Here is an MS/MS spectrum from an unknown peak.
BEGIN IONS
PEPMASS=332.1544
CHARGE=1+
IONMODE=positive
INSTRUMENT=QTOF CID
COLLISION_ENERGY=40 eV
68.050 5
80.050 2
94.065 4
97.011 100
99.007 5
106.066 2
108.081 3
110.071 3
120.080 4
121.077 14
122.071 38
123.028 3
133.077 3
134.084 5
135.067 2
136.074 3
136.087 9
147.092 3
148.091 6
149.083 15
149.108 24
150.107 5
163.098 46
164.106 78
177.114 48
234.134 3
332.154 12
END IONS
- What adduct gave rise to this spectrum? [M+H]+
- Composition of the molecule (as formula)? C16H21N5OS
- What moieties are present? amide, tertiary amine, thiophene
- Output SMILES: CN(Cc1ccsc1)C(=O)CN1CCn2c(nnc2C2CC2)C1
- Any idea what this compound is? 2-{3-cyclopropyl-5H,6H,7H,8H-[1,2,4]triazolo[4,3-a]pyrazin-7-yl}-N-methyl-N-[(thiophen-3-yl)methyl]acetamide
